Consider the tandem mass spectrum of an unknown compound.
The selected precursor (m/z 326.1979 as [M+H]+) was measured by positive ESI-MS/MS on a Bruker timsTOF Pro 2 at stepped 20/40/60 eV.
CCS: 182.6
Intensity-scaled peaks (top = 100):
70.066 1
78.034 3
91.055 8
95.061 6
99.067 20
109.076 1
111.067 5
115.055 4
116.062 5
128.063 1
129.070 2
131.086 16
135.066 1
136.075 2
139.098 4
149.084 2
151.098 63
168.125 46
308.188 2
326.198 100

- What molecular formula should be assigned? C18H23N5O
- SMILES: Cn1nc(C2CCCN2C(=O)Cc2cccc(C3CC3)c2)nc1N
- Compound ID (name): 1-[2-(5-amino-1-methyl-1H-1,2,4-triazol-3-yl)pyrrolidin-1-yl]-2-(3-cyclopropylphenyl)ethan-1-one
